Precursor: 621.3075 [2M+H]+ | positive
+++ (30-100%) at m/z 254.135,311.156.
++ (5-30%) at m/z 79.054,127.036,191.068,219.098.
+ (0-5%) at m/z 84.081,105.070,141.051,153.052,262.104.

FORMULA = C16H20F2N2O2
FRAGMENTS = 311.156 C16H21F2N2O2+, 254.135 C14H18F2NO+, 219.098 C14H13F2+
GROUPS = alcohol, urea, benzene ring, piperidine, pyrrolidine, aryl fluoride
SMILES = C12CCC(CC(O)(Cc3ccc(F)cc3F)C1)N2C(=O)NC
INSTRUMENT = Bruker timsTOF Pro 2
COLLISION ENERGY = 60 eV
CCS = 240.8
